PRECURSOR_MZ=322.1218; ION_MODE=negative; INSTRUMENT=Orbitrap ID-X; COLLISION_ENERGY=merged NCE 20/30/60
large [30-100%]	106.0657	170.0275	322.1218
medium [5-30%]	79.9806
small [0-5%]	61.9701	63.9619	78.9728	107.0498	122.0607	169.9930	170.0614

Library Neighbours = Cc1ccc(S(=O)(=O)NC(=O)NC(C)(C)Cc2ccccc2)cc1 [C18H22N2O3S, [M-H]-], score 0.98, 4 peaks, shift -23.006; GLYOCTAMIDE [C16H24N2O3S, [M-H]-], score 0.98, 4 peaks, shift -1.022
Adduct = [M-H]-
Formula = C15H21N3O3S
Groups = sulfonamide; urea; benzene ring; pyrrolidine
Smiles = Cc1ccc(S(=O)(=O)NC(=O)NN2CC3CCCC3C2)cc1
Name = gliclazide
